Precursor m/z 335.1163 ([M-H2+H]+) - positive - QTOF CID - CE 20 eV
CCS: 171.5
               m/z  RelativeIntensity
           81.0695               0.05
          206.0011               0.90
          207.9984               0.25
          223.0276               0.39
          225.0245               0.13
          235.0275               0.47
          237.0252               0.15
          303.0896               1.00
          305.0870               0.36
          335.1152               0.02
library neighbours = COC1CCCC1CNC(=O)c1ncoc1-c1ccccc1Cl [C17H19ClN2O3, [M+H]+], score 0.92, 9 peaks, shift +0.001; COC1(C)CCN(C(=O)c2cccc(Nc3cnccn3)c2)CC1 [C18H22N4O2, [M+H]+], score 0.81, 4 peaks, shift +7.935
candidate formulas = C13H22FN2O5P (-1.1 ppm), C15H20N4O3S (-2.8 ppm), C15H17F5N2O (-4.3 ppm), C13H19F3N4OS (+4.5 ppm), C11H19F2N6O2P (-8.5 ppm); 66 CHNOPSFCl formulas within 10 ppm
formula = C15H20N4O3S
fragments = 303.0896 C14H15N4O2S+
smiles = CCn1ccnc1C1OCCC1CNS(=O)(=O)c1cccnc1
name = N-{[(2R,3S)-2-(1-ethyl-1H-imidazol-2-yl)oxolan-3-yl]methyl}pyridine-3-sulfonamide
